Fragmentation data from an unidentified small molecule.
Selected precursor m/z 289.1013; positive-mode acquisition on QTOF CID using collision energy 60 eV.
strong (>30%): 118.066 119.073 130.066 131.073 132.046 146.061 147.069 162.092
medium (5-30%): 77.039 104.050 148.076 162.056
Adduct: [M+H]+
Precursor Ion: C15H17N2O2S+
Formula: C15H16N2O2S
Smiles: COc1ccc2c(c1)CCCN2C(=O)c1scnc1C
